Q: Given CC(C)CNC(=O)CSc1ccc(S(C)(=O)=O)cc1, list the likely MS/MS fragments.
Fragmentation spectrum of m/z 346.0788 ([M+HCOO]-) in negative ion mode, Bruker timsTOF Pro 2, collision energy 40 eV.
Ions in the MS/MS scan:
strong (>30%): 78.985 [CH3O2S-] 122.019 [C7H6S-] 155.017 [C7H7O2S-] 186.991 [C7H7O2S2-] 201.004 [C8H9O2S2-]
medium (5-30%): 185.982 [C7H6O2S2-] 226.984 [C9H7O3S2-]
weak (<5%): 108.005 [C6H4S-] 137.006 [C7H5OS-] 139.993 [C6H4O2S-] 155.989 156.004
